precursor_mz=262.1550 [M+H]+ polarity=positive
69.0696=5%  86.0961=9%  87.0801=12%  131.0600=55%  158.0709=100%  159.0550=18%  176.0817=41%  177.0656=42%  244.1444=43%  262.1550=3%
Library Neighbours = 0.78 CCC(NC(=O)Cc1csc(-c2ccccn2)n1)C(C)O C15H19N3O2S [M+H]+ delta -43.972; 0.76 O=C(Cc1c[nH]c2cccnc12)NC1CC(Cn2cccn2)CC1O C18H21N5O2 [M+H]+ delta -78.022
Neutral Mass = 261.1477
Formula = C14H19N3O2
Fragments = 244.1444 C14H18N3O+, 176.0817 C9H10N3O+, 159.0550 C9H7N2O+, 158.0709 C9H8N3+, 131.0600 C8H7N2+
Smiles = CC(O)C(C)(C)NC(=O)Cc1cn2ccccc2n1
Instrument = Orbitrap ID-X
Collision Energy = 30% (normalized)
